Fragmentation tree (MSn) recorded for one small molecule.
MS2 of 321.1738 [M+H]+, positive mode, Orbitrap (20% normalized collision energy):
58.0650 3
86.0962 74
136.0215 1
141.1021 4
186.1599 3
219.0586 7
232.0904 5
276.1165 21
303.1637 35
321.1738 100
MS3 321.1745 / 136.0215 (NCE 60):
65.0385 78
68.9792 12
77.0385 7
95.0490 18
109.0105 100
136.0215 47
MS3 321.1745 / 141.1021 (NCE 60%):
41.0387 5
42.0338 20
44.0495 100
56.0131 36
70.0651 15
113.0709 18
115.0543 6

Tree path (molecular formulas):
C16H25N4OS+, minus C9H19N3O gives C7H6NS+
C16H25N4OS+, minus C9H12N2S gives C7H13N2O+
Elemental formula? C16H24N4OS. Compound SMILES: CN(C)CCCNCCCNC(=O)c1nc2ccccc2s1.
